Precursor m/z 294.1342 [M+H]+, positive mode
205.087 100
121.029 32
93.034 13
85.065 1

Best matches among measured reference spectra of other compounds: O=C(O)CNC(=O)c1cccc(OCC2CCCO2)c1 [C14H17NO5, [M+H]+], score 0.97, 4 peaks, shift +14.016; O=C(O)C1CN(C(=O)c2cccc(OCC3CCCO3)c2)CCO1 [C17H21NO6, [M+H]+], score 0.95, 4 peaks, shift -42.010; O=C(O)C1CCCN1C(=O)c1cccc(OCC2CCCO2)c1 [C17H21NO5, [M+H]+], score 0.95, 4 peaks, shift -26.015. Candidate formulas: C8H19N7O3S (-0.3 ppm), C11H15F4N5 (+1.9 ppm), C15H19NO5 (+2.0 ppm), C13H24FNOS2 (-4.8 ppm), C12H23NO5S (-9.5 ppm); 22 CHNOPSFCl formulas within 10 ppm. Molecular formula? C15H19NO5. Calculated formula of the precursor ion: C15H20NO5+. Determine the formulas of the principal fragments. 205.087 C12H13O3+, 121.029 C7H5O2+, 93.034 C6H5O+. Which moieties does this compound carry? carboxylic acid, amide, benzene ring. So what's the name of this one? (2S)-2-({3-[(oxolan-2-yl)methoxy]phenyl}formamido)propanoic acid. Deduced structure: CC(NC(=O)c1cccc(OCC2CCCO2)c1)C(=O)O. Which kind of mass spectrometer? Bruker timsTOF Pro 2. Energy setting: stepped 20/40/60 eV. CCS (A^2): 168.2.
